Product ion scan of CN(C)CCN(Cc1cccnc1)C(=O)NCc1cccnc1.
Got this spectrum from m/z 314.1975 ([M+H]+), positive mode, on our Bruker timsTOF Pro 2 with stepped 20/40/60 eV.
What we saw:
65.0392 ... 2
72.0814 ... 35 (C4H10N+)
92.0501 ... 67 (C6H6N+)
94.0658 ... 3 (C6H8N+)
106.0658 ... 4 (C7H8N+)
135.0559 ... 5 (C7H7N2O+)
135.0920 ... 29 (C8H11N2+)
180.1501 ... 100 (C10H18N3+)
269.1401 ... 46 (C15H17N4O+)
314.1978 ... 7 (C17H24N5O+)
